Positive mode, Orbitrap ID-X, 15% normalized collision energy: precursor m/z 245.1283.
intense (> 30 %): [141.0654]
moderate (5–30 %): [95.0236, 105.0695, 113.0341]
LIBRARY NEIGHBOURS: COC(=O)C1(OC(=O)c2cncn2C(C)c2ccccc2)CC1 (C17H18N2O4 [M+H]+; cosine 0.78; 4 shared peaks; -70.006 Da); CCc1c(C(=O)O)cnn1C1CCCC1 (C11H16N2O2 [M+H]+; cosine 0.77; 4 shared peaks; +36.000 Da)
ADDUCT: [M+H]+
CANDIDATE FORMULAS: C14H16N2O2 (-0.6 ppm), C6H18ClFN6O (-1.8 ppm), C11H20ClF3 (+1.9 ppm), C9H19F3N2S (-4.4 ppm); 7 CHNOPSFCl formulas within 5 ppm
FORMULA: C14H16N2O2
PRECURSOR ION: C14H17N2O2+
FRAGMENTS: 141.0654 C6H9N2O2+, 113.0341 C4H5N2O2+, 105.0695 C8H9+, 95.0236 C4H3N2O+
NAME: Etomidate
SMILES: C(=O)(OCC)c1cncn1C(C)c1ccccc1
